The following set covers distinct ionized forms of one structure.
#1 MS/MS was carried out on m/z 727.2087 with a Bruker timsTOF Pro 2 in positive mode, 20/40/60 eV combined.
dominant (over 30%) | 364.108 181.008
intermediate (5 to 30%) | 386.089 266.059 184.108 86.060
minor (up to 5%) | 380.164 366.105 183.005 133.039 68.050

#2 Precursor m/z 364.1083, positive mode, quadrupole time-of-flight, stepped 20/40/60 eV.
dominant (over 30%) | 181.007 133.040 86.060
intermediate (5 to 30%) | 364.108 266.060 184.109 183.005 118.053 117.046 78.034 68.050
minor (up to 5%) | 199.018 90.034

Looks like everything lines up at 363.1007 from 727.2087 as [2M+H]+, 363.1010 from 364.1083 as [M+H]+ neutral.
- what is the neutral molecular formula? C15H17N5O4S
- Major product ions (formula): from the [2M+H]+ precursor, 364.108 C15H18N5O4S+; 184.108 C8H14N3O2+; 133.039 C7H5N2O+; 86.060 C4H8NO+; 68.050 C4H6N+
- Translate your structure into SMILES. CCc1noc(C2CC(O)CN2S(=O)(=O)c2c[nH]c3ncccc23)n1
